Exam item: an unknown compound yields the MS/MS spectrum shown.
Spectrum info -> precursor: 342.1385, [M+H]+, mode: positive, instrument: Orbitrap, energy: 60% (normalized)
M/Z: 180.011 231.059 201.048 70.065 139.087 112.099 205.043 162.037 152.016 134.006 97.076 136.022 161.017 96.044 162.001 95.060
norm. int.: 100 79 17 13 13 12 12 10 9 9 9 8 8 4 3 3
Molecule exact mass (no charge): 341.1310
What's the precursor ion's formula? C17H20N5OS+
Fragmentation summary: 231.059 C12H11N2OS+, 201.048 C11H9N2S+, 70.065 C4H8N+
What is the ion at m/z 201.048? C11H9N2S+
What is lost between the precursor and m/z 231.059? C5H9N3
Anyone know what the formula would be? C17H19N5OS
Unsaturation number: 11
Which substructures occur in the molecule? amide, tertiary amine, benzene ring, piperazine, pyrazole, thiazole
Candidate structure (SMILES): O=C(c1nc2ccccc2s1)N1CCN(CCn2cccn2)CC1
